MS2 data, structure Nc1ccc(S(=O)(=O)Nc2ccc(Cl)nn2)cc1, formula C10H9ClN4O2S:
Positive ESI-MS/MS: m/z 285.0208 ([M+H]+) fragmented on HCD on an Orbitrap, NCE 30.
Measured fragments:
peaks = {
    91.0541: 9.4,
    92.0493: (40.9, "C6H6N+"),
    92.0571: 5.9,
    108.0443: 51.4,
    110.0599: 4.3,
    130.0166: (4.9, "C4H5ClN3+"),
    156.0114: (100.0, "C6H6NO2S+")
}
